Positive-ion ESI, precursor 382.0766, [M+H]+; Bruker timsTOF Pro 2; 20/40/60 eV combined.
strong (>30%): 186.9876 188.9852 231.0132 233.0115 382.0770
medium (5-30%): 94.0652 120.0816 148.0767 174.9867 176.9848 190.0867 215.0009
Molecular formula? C16H20BrN3O3
Give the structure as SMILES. c1(C)nn(CC(O)COc2ccc(NC(C)=O)cc2)c(C)c1Br
